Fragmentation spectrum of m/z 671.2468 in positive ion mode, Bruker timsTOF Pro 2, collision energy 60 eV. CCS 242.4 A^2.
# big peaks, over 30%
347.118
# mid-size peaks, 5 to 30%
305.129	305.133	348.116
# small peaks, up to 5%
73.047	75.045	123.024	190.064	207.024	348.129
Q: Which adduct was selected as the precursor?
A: [2M+Na]+
Q: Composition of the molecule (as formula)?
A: C16H18F2N2O3
Q: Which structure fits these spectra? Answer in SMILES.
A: N1(C(=O)c2ccccc2F)CC(F)CC1C(=O)N1CCOCC1
Q: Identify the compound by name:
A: 4-[(2S,4R)-4-fluoro-1-(2-fluorobenzoyl)pyrrolidine-2-carbonyl]morpholine
